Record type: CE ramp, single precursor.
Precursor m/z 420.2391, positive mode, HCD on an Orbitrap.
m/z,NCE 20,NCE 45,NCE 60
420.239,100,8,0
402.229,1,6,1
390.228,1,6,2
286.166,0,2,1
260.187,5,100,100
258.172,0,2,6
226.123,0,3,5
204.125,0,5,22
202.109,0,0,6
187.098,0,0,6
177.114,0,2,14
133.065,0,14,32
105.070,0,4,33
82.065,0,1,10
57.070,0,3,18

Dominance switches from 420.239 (C24H30N5O2+) to 260.187 (C14H22N5+) across the collision energy range.
Ion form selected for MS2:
[M+H]+
Top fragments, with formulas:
260.187 C14H22N5+; 204.125 C10H14N5+; 177.114 C9H13N4+; 133.065 C9H9O+; 105.070 C8H9+; 57.070 C4H9+
From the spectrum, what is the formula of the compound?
C24H29N5O2
Candidate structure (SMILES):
CC(C)(C)c1ccc2nnc(C3CCN(C(=O)C4COc5ccccc5C4)CC3)n2n1
